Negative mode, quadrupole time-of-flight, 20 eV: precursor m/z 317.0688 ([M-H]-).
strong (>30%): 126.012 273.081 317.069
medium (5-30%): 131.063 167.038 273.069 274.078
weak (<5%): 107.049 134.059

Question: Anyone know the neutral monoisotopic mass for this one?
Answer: 318.0771
Question: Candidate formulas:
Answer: C14H19FO3S2 (+0.4 ppm), C8H19ClN4O5S (-1.2 ppm), C16H15ClN2O3 (-3.3 ppm), C10H7FN10O2 (+7.3 ppm); 72 CHNOPSFCl formulas within 10 ppm
Question: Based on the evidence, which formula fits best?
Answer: C16H15ClN2O3
Question: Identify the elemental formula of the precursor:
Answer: C16H14ClN2O3-
Question: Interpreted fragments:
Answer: 273.081 C15H14ClN2O-; 167.038 C8H8ClN2-; 126.012 C6H5ClN-
Question: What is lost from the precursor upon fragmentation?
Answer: CO2 (carbon dioxide) to 273.081
Question: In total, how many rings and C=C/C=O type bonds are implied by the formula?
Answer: 10
Question: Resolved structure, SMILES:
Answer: c12cccc(C(=O)O)c1OCCN(Cc1cncc(Cl)c1)C2
